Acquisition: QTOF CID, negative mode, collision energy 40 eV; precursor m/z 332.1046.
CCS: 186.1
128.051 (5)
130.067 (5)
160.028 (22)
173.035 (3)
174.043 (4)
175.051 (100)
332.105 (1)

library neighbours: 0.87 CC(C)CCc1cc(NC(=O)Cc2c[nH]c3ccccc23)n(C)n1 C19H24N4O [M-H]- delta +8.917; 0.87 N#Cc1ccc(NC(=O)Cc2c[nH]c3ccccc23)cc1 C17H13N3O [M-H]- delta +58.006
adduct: [M-H]-
formula: C19H15N3O3
fragments: 175.051 C9H7N2O2-, 174.043 C9H6N2O2-, 160.028 C8H4N2O2-, 130.067 C9H8N-, 128.051 C9H6N-
smiles: CN1C(=O)c2ccc(NC(=O)Cc3c[nH]c4ccccc34)cc2C1=O
